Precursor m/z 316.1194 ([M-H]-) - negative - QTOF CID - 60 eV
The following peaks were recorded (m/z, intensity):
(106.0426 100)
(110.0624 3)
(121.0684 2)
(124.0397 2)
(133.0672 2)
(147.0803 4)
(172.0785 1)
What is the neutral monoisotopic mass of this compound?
317.1263
Proposed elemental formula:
C17H19NO5
Major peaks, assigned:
110.0624 C6H8NO-; 106.0426 C7H6O-
Give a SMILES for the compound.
COc1ccccc1CC(C)N(C)C(=O)c1cc(C(=O)O)co1
